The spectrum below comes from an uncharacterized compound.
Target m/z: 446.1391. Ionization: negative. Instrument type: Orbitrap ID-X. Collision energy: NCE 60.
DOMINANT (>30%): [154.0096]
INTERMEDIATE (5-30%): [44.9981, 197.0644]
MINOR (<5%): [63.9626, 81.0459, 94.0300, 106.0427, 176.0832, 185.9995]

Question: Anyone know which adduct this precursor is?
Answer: [M+HCOO]-
Question: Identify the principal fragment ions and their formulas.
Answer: 197.0644 C10H13O2S-
Question: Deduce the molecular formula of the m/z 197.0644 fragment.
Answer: C10H13O2S-
Question: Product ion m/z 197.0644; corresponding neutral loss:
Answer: C11H11N3O4
Question: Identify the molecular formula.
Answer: C20H23N3O4S
Question: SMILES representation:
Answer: CC(C)S(=O)(=O)c1ccc(CC(=O)NCc2ccc(-c3ccnn3C)o2)cc1
